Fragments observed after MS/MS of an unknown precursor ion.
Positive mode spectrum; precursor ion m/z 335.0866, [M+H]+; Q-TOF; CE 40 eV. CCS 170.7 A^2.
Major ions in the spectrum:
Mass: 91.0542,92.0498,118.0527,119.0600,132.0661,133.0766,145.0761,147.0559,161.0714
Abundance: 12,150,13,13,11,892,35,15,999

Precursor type [M+H]+; M(neutral) = 335.0866 - 1.0073 = 334.0793 Da.
99 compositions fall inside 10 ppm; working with C16H15FN2O3S (+1.7 ppm; RDBE 10).
How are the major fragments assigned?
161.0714 C9H9N2O+, loss of C7H7FO2S
145.0761 C9H9N2+, loss of C7H7FO3S
92.0498 C6H6N+, loss of C10H10FNO3S
The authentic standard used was 4-(4-fluoro-3-methylbenzenesulfonyl)-1-methyl-1,2,3,4-tetrahydroquinoxalin-2-one, C16H15FN2O3S, SMILES Cc1cc(S(=O)(=O)N2CC(=O)N(C)c3ccccc32)ccc1F.
